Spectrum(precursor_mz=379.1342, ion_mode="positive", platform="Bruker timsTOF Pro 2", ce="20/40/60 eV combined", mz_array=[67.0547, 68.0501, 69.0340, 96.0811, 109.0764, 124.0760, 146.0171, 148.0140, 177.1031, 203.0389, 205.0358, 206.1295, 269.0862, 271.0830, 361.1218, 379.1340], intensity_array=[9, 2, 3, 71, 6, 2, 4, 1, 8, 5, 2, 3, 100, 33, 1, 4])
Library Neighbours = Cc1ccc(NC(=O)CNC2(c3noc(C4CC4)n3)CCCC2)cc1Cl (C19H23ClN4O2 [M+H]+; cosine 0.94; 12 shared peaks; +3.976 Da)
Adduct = [M+H]+
Candidate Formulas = C15H29ClF2O2S2 (+1.0 ppm), C18H20ClFN4O2 (+2.8 ppm), C17H28FO2PS2 (+4.5 ppm), C16H28ClN2O2PS (-7.5 ppm), C23H20ClFN2 (-7.9 ppm); 132 CHNOPSFCl formulas within 10 ppm
Formula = C18H20ClFN4O2
Fragments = 269.0862 C13H15ClFN2O+, 203.0389 C8H9ClFN2O+, 109.0764 C6H9N2+, 96.0811 C6H10N+, 67.0547 C5H7+
Rdbe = 10
Smiles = O=C(CNC1(c2noc(C3CC3)n2)CCCC1)Nc1ccc(F)cc1Cl
